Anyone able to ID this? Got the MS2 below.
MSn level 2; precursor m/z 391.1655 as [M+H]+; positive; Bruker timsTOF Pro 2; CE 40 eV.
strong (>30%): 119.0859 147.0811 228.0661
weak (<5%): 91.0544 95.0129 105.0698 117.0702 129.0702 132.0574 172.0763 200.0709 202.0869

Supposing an [M+H]+ ion, M works out to 391.1655 - 1.0073 = 390.1582 Da.
A 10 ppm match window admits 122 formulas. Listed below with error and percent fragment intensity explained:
C23H22N2O4 +0.7 ppm, 100%
C16H22N8O2S -1.1 ppm, 100%
C20H23FN2O5 -2.2 ppm, 100%
C18H23ClN6O2 +2.9 ppm, 100%
Rather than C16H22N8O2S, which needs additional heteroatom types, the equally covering C23H22N2O4 is selected (+0.7 ppm, RDBE 14).
Going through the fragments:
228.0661 C13H10NO3+, loss of C10H13NO
202.0869 C12H12NO2+, loss of C11H11NO2
200.0709 C12H10NO2+, loss of C11H13NO2
147.0811 C10H11O+, loss of C13H12N2O3
129.0702 C10H9+, loss of C13H14N2O4
119.0859 C9H11+, loss of C14H12N2O4
91.0544 C7H7+, loss of C16H16N2O4; benzyl/tropylium
These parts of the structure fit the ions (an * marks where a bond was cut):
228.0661 *C(=O)c1ccc(C)c(NC(=O)c2ccco2)c1
202.0869 *c1ccc(C)c(NC(=O)c2ccco2)c1
200.0709 *c1ccc(C)c(NC(=O)c2ccco2)c1
147.0811 *C1CCOc2c(C)cccc21
Structure: Cc1ccc(C(=O)NC2CCOc3c(C)cccc32)cc1NC(=O)c1ccco1 (C23H22N2O4).
